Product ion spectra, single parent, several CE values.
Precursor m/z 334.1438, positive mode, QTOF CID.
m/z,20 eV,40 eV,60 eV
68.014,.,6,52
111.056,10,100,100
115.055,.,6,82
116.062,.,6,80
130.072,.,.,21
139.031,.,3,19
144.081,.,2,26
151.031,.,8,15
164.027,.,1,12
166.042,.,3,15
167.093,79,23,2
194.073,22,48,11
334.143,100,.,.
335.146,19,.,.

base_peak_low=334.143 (C16H21ClN5O+); base_peak_high=111.056 (C5H7N2O+)
- Note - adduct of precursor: [M+H]+
- Assigned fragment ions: 194.073 C11H13ClN+, 167.093 C7H11N4O+, 166.042 C9H9ClN+, 164.027 C9H7ClN+, 151.031 C9H8Cl+, 144.081 C10H10N+, 139.031 C8H8Cl+, 116.062 C9H8+
- Assigned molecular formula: C16H20ClN5O
- Write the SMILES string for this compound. CCn1cc(C(=O)NCCN2CCc3c(Cl)cccc3C2)nn1
- Compound: N-[2-(5-chloro-1,2,3,4-tetrahydroisoquinolin-2-yl)ethyl]-1-ethyl-1H-1,2,3-triazole-4-carboxamide
